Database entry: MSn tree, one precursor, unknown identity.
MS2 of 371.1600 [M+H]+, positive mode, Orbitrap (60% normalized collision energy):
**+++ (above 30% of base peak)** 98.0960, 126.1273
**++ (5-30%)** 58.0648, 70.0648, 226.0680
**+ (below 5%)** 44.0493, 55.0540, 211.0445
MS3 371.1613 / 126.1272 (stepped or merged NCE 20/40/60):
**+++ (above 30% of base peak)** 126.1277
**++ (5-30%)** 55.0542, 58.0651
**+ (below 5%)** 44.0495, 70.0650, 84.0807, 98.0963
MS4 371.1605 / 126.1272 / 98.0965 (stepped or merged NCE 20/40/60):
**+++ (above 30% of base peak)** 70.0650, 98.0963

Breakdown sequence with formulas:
C21H27N2S2+, minus C13H11NS2 gives C8H16N+, minus C2H4 gives C6H12N+
1. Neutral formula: C21H26N2S2
2. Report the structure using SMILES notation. CSc1ccc2c(c1)N(CCC1CCCCN1C)c1ccccc1S2
3. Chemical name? thioridazine
